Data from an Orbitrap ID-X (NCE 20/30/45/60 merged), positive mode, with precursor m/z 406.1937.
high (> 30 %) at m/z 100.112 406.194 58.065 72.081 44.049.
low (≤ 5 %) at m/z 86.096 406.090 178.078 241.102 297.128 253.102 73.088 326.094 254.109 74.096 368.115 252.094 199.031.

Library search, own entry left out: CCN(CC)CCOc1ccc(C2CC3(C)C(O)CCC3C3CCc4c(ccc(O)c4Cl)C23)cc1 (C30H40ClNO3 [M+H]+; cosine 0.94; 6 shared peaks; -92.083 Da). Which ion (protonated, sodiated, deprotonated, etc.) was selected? [M+H]+. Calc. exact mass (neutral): 405.1859. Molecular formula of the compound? C26H28ClNO. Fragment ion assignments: 100.112 C6H14N+; 86.096 C5H12N+; 72.081 C4H10N+; 58.065 C3H8N+; 44.049 C2H6N+. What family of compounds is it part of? Stilbenes. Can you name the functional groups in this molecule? tertiary amine, benzene ring. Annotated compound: Enclomiphene. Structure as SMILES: C(Cl)(=C(c1ccccc1)c1ccc(OCCN(CC)CC)cc1)c1ccccc1.
